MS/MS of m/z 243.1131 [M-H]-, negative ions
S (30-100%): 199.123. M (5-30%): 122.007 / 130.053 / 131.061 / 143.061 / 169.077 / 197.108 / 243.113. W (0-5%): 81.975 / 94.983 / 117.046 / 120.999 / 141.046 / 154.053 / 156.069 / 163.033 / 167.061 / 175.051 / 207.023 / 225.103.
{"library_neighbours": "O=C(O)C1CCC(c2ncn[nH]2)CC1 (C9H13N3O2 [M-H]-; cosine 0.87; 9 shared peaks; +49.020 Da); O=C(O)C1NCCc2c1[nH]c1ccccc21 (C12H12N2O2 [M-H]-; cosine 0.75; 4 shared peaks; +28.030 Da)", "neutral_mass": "244.1212", "candidate_formulas": "C9H17ClN6 (+0.2 ppm), C11H20ClF3 (-0.8 ppm), C7H13FN8O (+3.0 ppm), C14H16N2O2 (-3.3 ppm), C6H18ClFN6O (-4.5 ppm); 6 CHNOPSFCl formulas within 5 ppm", "formula": "C14H16N2O2", "smiles": "O=C(O)C1CCCCC1c1nc2ccccc2[nH]1", "instrument": "Orbitrap ID-X, MSn scans merged into one pseudo-MS2", "collision_energy": "merged NCE 20/40/45/60"}
